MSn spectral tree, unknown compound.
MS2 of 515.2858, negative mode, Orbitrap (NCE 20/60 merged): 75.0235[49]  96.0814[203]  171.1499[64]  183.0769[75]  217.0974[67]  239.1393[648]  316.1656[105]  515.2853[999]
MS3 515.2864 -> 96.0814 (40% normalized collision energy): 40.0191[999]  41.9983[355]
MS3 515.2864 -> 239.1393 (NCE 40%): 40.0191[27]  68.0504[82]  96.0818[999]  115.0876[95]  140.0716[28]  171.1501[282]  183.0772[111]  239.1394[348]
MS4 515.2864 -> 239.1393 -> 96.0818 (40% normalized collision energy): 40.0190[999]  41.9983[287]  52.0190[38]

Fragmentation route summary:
C27H39N4O6- -(C21H29N3O6)-> C6H10N-
C27H39N4O6- -(C15H20N2O3)-> C12H19N2O3- -(C6H9NO3)-> C6H10N-
Ion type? [M-H]-
Elemental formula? C27H40N4O6
Structural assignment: CCCCN1C(=O)C(=CC=CC2C(=O)N(CCCC)C(=O)N(CCCC)C2=O)C(=O)N(CCCC)C1=O
Compound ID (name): DiBAC4(3)
